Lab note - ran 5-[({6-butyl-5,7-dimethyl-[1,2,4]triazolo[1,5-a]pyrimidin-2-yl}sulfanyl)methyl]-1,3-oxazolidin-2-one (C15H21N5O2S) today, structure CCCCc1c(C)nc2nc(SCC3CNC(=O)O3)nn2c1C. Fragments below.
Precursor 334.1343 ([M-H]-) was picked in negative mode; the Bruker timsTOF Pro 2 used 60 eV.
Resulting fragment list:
	159.0673 : 13
	160.0757 : 100
	173.0831 : 16
	187.0990 : 8
	203.1307 : 44
CCS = 184.4
